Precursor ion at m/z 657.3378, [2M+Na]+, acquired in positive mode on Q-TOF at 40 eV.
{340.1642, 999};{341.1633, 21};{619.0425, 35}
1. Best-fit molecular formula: C17H23N3O3
2. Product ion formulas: 340.1642 C17H23N3NaO3+
